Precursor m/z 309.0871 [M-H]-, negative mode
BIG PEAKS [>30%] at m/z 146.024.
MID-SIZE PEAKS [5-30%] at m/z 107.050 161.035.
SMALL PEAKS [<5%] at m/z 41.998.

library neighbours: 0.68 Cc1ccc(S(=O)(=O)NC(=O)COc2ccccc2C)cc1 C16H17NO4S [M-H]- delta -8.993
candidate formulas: C13H18F3O3P (-0.6 ppm), C15H16F2N2OS (-2.5 ppm), C17H14N2O4 (-3.2 ppm); 31 CHNOPSFCl formulas within 5 ppm
formula: C17H14N2O4
fragments: 161.035 C8H5N2O2-, 146.024 C8H4NO2-, 107.050 C7H7O-
smiles: Cc1ccccc1OCC(=O)NN1C(=O)c2ccccc2C1=O
instrument: Orbitrap ID-X
collision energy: NCE 60%
